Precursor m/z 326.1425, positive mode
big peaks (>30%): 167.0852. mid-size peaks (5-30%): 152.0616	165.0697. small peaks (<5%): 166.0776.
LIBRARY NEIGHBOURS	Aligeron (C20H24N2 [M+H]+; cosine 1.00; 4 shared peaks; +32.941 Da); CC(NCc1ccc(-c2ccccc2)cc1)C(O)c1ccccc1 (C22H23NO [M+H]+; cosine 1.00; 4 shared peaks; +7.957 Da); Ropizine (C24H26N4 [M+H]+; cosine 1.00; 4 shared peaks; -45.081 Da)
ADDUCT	[M+H]+
CANDIDATE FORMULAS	C17H19N5S (-2.7 ppm), C9H18ClF2N9 (+3.2 ppm), C18H25Cl2N (-3.6 ppm), C10H24N5O3PS (+4.5 ppm), C9H17F6N5O (+4.6 ppm); 20 CHNOPSFCl formulas within 5 ppm
FORMULA	C17H19N5S
PRECURSOR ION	C17H20N5S+
FRAGMENTS	167.0852 C13H11+; 165.0697 C13H9+; 152.0616 C12H8+
SMILES	Cn1nnnc1SCCNCc1ccc(-c2ccccc2)cc1
INSTRUMENT	Orbitrap ID-X
COLLISION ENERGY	NCE 60%
